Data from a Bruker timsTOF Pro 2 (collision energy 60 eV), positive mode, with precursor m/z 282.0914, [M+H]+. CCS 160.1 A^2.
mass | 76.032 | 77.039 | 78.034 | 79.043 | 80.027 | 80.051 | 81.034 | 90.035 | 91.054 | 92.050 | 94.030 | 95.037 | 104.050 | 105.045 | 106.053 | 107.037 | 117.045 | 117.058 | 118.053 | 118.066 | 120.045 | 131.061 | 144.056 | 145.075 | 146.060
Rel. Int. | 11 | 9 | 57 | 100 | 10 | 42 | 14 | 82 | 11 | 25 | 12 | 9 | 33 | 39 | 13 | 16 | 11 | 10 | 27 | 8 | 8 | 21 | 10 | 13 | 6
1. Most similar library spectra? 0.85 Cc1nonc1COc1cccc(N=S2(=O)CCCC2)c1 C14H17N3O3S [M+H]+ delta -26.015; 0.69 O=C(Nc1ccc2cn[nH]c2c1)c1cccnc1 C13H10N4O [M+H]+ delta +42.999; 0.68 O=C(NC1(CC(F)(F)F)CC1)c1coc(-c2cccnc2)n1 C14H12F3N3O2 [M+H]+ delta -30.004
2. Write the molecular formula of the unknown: C12H15N3O3S
3. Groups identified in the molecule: benzene ring
4. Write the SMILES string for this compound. Cc1nonc1COc1cccc(N=S(C)(C)=O)c1
5. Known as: dimethyl({3-[(4-methyl-1,2,5-oxadiazol-3-yl)methoxy]phenyl}imino)-lambda6-sulfanone
